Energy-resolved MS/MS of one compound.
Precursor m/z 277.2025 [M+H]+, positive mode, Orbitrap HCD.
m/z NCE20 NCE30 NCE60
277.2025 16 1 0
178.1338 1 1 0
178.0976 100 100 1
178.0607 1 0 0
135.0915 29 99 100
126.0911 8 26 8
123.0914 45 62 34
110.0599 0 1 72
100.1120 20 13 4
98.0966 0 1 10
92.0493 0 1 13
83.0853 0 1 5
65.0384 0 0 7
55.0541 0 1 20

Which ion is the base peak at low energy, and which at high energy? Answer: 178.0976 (C9H12N3O+) and 135.0915 (C8H11N2+), respectively.
Main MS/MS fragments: 178.0976 C9H12N3O+, 135.0915 C8H11N2+, 126.0911 C7H12NO+, 123.0914 C7H11N2+, 110.0599 C6H8NO+, 100.1120 C6H14N+, 92.0493 C6H6N+, 55.0541 C4H7+
Chemical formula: C15H24N4O
Write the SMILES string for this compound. C1CCCCCN1C(=O)NCc1cccnc1N(C)C
